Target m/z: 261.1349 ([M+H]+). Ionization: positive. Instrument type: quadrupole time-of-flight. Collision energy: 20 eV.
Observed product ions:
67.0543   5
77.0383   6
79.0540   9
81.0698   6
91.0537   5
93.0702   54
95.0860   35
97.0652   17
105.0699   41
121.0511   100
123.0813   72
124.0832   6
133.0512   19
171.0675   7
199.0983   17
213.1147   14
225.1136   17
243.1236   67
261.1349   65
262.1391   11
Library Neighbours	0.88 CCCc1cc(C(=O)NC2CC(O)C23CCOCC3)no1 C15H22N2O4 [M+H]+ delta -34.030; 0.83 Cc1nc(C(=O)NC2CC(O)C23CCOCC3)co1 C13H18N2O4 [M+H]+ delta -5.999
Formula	C13H16N4O2
Precursor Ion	C13H17N4O2+
Groups	alcohol; nitrile
Name	5-{[(1R,3R)-3-hydroxy-7-oxaspiro[3.5]nonan-1-yl]amino}pyrazine-2-carbonitrile
Smiles	N#Cc1cnc(NC2CC(O)C23CCOCC3)cn1
